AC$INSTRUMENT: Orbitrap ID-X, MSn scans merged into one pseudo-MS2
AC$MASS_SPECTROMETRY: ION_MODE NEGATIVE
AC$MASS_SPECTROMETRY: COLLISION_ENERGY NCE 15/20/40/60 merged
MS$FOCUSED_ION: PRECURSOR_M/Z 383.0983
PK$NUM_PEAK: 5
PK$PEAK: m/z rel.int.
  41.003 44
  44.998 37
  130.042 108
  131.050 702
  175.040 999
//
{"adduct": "[M+HCOO]-", "candidate_formulas": "C16H18O8 (-0.2 ppm), C10H11FN10O3 (+0.4 ppm), C17H17ClF2N2O (+1.0 ppm), C11H21F3O6S (-2.9 ppm), C12H17ClF6N2 (+4.9 ppm); 43 CHNOPSFCl formulas within 5 ppm", "formula": "C16H18O8", "precursor_ion": "C17H19O10-", "fragments": "175.040 C10H7O3-; 131.050 C9H7O-; 130.042 C9H6O-; 44.998 CHO2-; 41.003 C2HO-", "np_class": "Shikimates and Phenylpropanoids; Coumarins; Simple coumarins", "smiles": "Cc1cccc2oc(=O)cc(OC3OC(CO)C(O)C(O)C3O)c12", "name": "Gerberinside"}
